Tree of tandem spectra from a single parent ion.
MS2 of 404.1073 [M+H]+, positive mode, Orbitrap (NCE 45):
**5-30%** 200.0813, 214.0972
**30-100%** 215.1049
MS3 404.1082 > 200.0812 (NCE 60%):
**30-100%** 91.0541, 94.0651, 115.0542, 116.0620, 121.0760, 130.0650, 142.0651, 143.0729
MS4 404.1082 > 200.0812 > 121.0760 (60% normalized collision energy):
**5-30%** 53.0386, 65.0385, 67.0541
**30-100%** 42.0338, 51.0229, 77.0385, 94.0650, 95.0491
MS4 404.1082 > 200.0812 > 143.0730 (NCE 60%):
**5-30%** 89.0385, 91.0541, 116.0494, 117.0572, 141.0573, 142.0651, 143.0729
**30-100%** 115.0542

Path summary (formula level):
C19H19FN3O4S+ -(C8H9FO3S)-> C11H10N3O+
{"formula": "C19H18FN3O4S", "smiles": "COc1ccc(-c2ccc(C)c(NS(=O)(=O)c3ccc(OC)c(F)c3)c2)nn1"}
